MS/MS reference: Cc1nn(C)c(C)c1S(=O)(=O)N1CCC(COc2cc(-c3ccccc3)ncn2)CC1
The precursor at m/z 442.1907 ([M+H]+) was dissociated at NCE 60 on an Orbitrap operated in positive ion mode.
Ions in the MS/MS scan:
strong (>30%): 173.0381 [C6H9N2O2S+]
medium (5-30%): 56.0495 [C3H6N+] 94.0653 [C6H8N+] 125.0710
weak (<5%): 109.0760 [C6H9N2+] 270.1275
